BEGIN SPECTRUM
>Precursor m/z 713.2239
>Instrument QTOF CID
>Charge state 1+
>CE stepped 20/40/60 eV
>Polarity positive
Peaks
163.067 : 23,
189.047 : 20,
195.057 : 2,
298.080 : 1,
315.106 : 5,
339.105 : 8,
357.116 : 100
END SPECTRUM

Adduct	[2M+H]+
Formula	C18H14F2N4O2
Smiles	CC(=O)Nc1cc(NC(=O)c2cnn(-c3ccccc3F)c2)ccc1F
